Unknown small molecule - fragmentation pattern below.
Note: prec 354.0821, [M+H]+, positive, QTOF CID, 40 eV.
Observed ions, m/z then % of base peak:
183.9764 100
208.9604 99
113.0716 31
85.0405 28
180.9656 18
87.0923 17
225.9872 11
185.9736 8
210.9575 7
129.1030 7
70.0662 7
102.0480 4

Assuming [M+H]+, what neutral mass results? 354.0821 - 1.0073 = 353.0748 Da.
Elemental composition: C15H20BrN3O2, +2.6 ppm, RDBE 7.
Candidate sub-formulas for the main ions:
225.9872 C9H9BrNO+, loss of C6H12N2O
208.9604 C9H6BrO+, loss of C6H15N3O
183.9764 C7H7BrN+, loss of C8H14N2O2
180.9656 C8H6Br+, loss of C7H15N3O2
129.1030 C6H13N2O+, loss of C9H8BrNO
113.0716 C5H9N2O+, loss of C10H12BrNO
87.0923 C4H11N2+, loss of C11H10BrNO2
85.0405 C3H5N2O+, loss of C12H16BrNO
70.0662 C4H8N+, loss of C11H13BrN2O2; pyrrolinium (proline/pyrrolidine immonium)
Annotation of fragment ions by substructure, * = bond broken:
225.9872 *C(NC(C)=O)c1ccc(Br)cc1
208.9604 *C(=O)CC(*)c1ccc(Br)cc1
183.9764 *NC(*)c1ccc(Br)cc1
180.9656 *CC(*)c1ccc(Br)cc1
Annotation: c1cc(Br)ccc1C(CC(=O)N1CCC(N)C1)NC(C)=O, C15H20BrN3O2
